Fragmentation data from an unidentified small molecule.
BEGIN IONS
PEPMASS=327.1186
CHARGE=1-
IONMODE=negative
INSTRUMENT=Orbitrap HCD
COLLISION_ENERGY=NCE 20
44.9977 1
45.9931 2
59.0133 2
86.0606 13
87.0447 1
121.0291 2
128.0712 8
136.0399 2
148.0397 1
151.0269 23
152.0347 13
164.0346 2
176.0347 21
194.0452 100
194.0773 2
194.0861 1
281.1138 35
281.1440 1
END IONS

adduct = [M+HCOO]-
formula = C13H18N2O5
name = Corynecin III
smiles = CC(C)C(=O)NC(CO)C(O)c1ccc([N+](=O)[O-])cc1
